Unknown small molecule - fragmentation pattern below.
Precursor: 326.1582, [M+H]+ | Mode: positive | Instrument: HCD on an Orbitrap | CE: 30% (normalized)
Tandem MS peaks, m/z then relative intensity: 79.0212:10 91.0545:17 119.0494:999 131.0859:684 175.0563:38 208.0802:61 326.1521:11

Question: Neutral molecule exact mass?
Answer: 325.1500
Question: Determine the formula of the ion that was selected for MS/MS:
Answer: C20H24NOS+
Question: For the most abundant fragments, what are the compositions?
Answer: 208.0802 C11H14NOS+, 131.0859 C10H11+, 119.0494 C8H7O+
Question: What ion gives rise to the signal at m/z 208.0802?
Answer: C11H14NOS+
Question: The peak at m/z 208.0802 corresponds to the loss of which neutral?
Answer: C9H10
Question: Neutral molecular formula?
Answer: C20H23NOS
Question: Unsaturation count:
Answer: 10
Question: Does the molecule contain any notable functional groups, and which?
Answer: amide, thioether, benzene ring
Question: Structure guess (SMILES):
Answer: Cc1ccccc1C(=O)N1CCSC(c2ccccc2C)CC1
